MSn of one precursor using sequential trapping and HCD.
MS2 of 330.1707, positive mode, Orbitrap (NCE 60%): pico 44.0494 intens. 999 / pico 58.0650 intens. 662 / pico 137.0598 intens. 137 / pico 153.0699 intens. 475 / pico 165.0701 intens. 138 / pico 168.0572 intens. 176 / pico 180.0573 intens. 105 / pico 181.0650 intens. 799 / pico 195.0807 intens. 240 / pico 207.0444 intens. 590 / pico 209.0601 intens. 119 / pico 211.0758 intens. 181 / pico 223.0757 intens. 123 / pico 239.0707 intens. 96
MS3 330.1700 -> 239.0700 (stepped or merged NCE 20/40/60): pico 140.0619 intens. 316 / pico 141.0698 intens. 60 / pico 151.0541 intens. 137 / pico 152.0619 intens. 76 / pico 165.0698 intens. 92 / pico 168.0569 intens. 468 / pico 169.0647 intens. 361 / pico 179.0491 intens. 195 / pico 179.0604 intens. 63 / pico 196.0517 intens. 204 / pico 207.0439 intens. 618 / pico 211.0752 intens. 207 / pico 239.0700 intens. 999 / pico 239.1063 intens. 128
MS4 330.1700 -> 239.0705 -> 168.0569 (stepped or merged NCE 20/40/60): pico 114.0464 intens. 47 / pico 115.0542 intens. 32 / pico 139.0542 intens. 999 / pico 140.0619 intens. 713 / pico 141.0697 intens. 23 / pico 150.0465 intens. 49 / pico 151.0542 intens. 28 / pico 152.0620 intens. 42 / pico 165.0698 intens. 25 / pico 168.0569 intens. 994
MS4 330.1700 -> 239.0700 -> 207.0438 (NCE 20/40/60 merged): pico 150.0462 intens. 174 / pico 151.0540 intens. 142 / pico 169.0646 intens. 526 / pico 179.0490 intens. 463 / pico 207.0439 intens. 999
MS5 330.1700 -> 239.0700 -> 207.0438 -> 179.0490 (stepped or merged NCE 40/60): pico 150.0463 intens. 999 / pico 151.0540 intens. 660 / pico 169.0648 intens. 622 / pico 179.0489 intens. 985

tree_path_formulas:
C19H24NO4+ -(C4H13NO)-> C15H11O3+ -(C3H3O2)-> C12H8O+
C19H24NO4+ -(C4H13NO)-> C15H11O3+ -(CH4O)-> C14H7O2+ -(CO)-> C13H7O+
Q: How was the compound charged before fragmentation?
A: [M+H]+
Q: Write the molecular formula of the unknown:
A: C19H23NO4
Q: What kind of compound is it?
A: Morphinans
Q: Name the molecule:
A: Sinomenine
Q: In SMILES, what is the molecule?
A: COC1=CC2C3Cc4ccc(OC)c(O)c4C2(CCN3C)CC1=O
Q: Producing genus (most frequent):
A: Sinomenium
